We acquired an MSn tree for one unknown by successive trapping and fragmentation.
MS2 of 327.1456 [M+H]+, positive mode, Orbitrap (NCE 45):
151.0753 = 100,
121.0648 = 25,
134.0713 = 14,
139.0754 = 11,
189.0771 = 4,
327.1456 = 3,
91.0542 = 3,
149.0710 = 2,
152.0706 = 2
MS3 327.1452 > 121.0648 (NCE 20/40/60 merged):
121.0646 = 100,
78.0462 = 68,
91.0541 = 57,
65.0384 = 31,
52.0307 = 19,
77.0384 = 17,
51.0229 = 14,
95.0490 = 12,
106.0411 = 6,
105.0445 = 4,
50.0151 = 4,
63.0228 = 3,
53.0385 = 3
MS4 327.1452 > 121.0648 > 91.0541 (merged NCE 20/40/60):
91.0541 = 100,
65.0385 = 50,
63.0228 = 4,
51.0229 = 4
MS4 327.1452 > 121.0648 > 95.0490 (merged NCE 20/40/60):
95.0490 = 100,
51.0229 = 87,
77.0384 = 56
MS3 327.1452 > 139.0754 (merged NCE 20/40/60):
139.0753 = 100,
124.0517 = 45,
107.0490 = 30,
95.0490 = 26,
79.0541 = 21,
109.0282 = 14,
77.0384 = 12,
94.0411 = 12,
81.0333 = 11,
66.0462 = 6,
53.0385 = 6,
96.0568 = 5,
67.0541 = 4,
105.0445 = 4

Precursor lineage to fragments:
C17H19N4O3+ -(C9H10N4O2)-> C8H9O+ -(CH2O)-> C7H7+
C17H19N4O3+ -(C9H10N4O2)-> C8H9O+ -(C2H2)-> C6H7O+
C17H19N4O3+ -(C9H8N4O)-> C8H11O2+
FORMULA	C17H18N4O3
NAME	N-[(2,4-dimethoxyphenyl)methyl]-2-methylimidazo[1,2-b]pyridazine-6-carboxamide
SMILES	COc1ccc(CNC(=O)c2ccc3nc(C)cn3n2)c(OC)c1
